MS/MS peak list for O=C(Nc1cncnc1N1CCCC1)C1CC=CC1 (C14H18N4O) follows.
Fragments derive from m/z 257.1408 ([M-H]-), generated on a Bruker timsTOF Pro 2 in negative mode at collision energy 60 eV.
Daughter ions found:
92.0247	102
94.0402	131
108.0555	191
119.0354	999
120.0215	55
133.0501	459
145.0500	242
CCS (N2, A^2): 163.5
